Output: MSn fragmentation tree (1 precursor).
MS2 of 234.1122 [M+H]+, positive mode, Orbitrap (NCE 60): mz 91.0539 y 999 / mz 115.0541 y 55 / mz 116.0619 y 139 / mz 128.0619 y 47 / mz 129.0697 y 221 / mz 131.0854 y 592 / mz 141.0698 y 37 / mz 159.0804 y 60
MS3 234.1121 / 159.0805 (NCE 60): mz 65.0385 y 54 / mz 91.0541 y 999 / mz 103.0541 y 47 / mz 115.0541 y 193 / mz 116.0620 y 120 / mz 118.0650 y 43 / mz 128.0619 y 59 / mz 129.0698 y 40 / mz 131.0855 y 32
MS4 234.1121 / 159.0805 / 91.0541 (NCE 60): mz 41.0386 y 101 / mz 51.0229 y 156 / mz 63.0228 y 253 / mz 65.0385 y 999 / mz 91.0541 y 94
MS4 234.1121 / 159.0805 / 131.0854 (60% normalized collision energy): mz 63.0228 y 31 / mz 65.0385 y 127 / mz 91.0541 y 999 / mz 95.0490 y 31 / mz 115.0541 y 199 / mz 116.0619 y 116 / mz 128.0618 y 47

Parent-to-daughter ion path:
C13H16NO3+, minus C2H5NO2 gives C11H11O+, minus C4H4O gives C7H7+
C13H16NO3+, minus C2H5NO2 gives C11H11O+, minus CO gives C10H11+
Anyone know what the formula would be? C13H15NO3. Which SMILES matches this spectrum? c1ccc(CC2(C(=O)O)CCN(C)C2=O)cc1.
